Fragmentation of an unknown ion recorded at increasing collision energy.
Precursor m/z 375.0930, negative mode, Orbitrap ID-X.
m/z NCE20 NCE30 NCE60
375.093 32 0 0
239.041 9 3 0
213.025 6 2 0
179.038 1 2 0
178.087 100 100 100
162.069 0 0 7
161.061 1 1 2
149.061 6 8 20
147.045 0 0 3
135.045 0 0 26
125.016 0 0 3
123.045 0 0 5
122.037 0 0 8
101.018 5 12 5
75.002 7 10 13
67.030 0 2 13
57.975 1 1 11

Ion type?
[M-H]-
Elemental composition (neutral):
C19H21ClN2O2S
Class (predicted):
Benzazepines
Inferred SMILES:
Oc1cc2c(cc1O)CN(C(=S)NCCc1ccc(Cl)cc1)CCC2
Which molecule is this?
TO0A0464
